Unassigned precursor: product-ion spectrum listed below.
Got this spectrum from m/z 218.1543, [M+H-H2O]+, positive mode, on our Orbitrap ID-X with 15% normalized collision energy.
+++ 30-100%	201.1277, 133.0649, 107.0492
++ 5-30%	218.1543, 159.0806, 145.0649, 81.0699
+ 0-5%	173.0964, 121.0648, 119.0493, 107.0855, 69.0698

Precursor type [M+H-H2O]+; M(neutral) = 218.1543 + 17.0033 = 235.1576 Da.
Considering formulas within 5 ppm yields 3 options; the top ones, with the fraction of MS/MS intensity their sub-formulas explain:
C14H21NO2 +1.5 ppm, 100%
C11H22FNO3 -3.3 ppm, 3%
Result: C14H21NO2 explains the most MS/MS signal at +1.5 ppm, RDBE 5.
What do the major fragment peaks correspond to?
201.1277 C14H17O+, loss of ammonia (H3N)
159.0806 C11H11O+, loss of C3H9N
145.0649 C10H9O+, loss of C4H11N
133.0649 C9H9O+, loss of C5H11N
107.0492 C7H7O+, loss of C7H13N
Fragmentation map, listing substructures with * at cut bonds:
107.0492 *C(*)c1ccc(O)cc1
Annotation: c1cc(O)ccc1C(CN)C1(O)CCCCC1, C14H21NO2
